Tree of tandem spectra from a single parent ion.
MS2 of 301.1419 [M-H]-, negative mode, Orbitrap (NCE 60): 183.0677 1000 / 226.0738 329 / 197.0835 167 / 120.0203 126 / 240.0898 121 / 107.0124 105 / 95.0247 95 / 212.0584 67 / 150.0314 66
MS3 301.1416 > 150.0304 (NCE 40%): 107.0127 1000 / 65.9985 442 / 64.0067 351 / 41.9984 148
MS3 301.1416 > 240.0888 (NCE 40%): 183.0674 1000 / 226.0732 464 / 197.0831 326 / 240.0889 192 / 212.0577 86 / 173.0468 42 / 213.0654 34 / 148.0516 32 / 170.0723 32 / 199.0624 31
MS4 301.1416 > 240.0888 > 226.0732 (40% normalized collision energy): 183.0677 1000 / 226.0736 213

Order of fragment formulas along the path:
C14H17N6O2- -(C2H7NO)-> C12H10N5O- -(CH2)-> C11H8N5O-
Question: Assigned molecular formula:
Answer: C14H18N6O2
Question: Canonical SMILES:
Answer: N(CCO)(Cc1ccnn1CC)c1ncnc2onc(C)c12
